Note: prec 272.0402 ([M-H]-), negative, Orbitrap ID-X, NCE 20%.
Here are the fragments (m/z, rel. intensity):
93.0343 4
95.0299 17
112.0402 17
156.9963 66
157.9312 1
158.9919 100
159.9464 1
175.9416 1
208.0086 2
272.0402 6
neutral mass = 273.0471
precursor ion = C11H11FNO4S-
fragments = 158.9919 C6H4FO2S-; 112.0402 C5H6NO2-; 95.0299 C6H4F-
formula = C11H12FNO4S
rdbe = 6
groups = carboxylic acid; sulfonamide; benzene ring; pyrrolidine; aryl fluoride
smiles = O=C(O)C1CCCN1S(=O)(=O)c1ccccc1F
